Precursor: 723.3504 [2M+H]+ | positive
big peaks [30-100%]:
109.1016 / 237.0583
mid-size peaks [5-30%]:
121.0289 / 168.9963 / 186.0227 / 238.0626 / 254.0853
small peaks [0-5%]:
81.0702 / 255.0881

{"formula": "C20H27NO3S", "fragments": "254.0853 C12H16NO3S+, 237.0583 C12H13O3S+, 109.1016 C8H13+", "groups": "amide; sulfone; benzene ring", "smiles": "O=C(NCC1(C2CC2)CCC1)c1ccc(S(=O)(=O)C2CCCC2)cc1", "name": "4-(cyclopentanesulfonyl)-N-[(1-cyclopropylcyclobutyl)methyl]benzamide", "instrument": "Bruker timsTOF Pro 2", "collision_energy": "60 eV", "ccs": "275.9"}
